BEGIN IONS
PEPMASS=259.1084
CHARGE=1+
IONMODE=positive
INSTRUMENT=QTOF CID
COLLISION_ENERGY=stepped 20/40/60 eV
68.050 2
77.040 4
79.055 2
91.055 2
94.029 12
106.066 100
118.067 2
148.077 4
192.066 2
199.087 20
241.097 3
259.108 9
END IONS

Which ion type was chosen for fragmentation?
[M+H]+
Write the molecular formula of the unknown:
C14H14N2O3
Deduced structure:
O=C(O)CCc1ccc(NC(=O)c2ccc[nH]2)cc1
What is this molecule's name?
3-[4-(1H-pyrrole-2-amido)phenyl]propanoic acid
